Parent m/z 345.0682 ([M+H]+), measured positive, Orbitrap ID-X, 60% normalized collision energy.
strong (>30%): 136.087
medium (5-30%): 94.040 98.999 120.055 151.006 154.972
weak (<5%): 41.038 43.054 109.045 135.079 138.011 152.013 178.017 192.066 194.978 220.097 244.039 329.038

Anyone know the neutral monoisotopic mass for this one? 344.0611. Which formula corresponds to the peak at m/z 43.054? C3H7+. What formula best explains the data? C15H13ClN6S. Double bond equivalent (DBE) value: 12. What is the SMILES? CC(C)c1cc(-c2nnc3sc(-c4ccccc4Cl)nn23)n[nH]1.
